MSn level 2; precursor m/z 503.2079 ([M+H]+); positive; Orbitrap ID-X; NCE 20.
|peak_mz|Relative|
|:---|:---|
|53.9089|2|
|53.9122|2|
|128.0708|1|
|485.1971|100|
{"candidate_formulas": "C31H26N4O3 (+0.3 ppm), C19H32F6O8 (+1.0 ppm), C15H26F4N10O5 (-3.5 ppm), C14H35ClF3N8O2PS (+4.8 ppm); 167 CHNOPSFCl formulas within 5 ppm", "formula": "C31H26N4O3", "fragments": "485.1971 C31H25N4O2+", "smiles": "Cc1c(-c2ccc(C(N)=O)c3[nH]c4cc(C(C)(C)O)ccc4c23)cccc1-n1cnc2ccccc2c1=O"}
